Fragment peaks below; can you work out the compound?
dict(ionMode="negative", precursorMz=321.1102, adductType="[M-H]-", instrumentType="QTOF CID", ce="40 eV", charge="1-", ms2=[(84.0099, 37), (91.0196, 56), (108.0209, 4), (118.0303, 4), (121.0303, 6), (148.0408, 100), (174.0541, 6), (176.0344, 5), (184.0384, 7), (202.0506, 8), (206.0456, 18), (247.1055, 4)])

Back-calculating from [M-H]-, 321.1102 + 1.0073 yields a neutral mass of 322.1175 Da.
Formula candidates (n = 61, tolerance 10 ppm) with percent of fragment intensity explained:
C15H18N2O6 +3.1 ppm, 98%
C13H15FN6O3 -4.6 ppm, 98%
C14H19N4O3P -6.2 ppm, 98%
Equal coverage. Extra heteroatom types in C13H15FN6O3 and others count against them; C15H18N2O6 stands (+3.1 ppm, RDBE 8).
Candidate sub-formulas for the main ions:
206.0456 C10H8NO4-, loss of C5H9NO2
202.0506 C11H8NO3-, loss of C4H9NO3
176.0344 C9H6NO3-, loss of C6H11NO3
148.0408 C8H6NO2-, loss of C7H11NO4
121.0303 C7H5O2-, loss of C8H12N2O4
91.0196 C6H3O-, loss of C9H14N2O5
84.0099 C3H2NO2-, loss of C12H15NO4
Annotation: CN(CC(=O)O)C1CN(C(=O)c2cccc3c2OCO3)CC1O, C15H18N2O6
